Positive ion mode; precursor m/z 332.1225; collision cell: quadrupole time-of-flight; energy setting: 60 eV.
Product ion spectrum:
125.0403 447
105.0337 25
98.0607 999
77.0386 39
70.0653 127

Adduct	[M+H]+
Neutral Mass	331.1144
Formula	C14H16F3N3O3
Groups	lactam, urea, benzene ring, aryl fluoride
Smiles	C1(=O)CC(NC(=O)NCc2ccc(OC(F)F)c(F)c2)CN1C
